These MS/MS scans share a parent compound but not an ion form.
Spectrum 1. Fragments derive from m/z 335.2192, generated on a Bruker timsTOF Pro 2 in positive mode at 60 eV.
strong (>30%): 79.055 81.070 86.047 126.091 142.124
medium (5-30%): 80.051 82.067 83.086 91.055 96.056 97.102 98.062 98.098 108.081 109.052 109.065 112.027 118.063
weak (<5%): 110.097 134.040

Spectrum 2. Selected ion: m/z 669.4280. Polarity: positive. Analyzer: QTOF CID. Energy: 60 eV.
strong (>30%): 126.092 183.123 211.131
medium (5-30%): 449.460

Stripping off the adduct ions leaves 334.2119 from 335.2192 as [M+H]+; 334.2104 from 669.4280 as [2M+H]+.
1. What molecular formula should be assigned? C16H26N6O2
2. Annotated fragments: from the [M+H]+ precursor, 142.124 C8H16NO+; 126.091 C7H12NO+; 86.047 CH4N5+; 81.070 C6H9+; 79.055 C6H7+
3. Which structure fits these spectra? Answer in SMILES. O=C(CC1CCCCC1)NC1CCC(C(=O)Nc2nnn[nH]2)CC1
4. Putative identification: 4-(2-cyclohexylacetamido)-N-(1H-1,2,3,4-tetrazol-5-yl)cyclohexane-1-carboxamide
